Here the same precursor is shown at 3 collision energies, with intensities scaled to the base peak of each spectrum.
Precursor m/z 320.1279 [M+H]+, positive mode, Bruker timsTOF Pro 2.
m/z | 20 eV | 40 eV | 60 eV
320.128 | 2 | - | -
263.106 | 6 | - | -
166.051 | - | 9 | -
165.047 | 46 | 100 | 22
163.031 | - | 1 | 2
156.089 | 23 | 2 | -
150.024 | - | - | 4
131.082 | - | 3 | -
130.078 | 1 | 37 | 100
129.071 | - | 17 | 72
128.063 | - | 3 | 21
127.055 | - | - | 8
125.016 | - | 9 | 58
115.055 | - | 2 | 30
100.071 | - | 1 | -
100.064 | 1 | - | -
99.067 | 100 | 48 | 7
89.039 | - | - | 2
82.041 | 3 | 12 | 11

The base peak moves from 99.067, C3H7N4+, at the lowest energy to 130.078, C10H10+, at the highest.
fragments	165.047 C10H10Cl+, 156.089 C5H10N5O+, 130.078 C10H10+, 129.071 C10H9+, 128.063 C10H8+, 125.016 C7H6Cl+, 115.055 C9H7+, 99.067 C3H7N4+
formula	C15H18ClN5O
smiles	CNC(=O)NCc1cn(C2CCCc3ccc(Cl)cc32)nn1
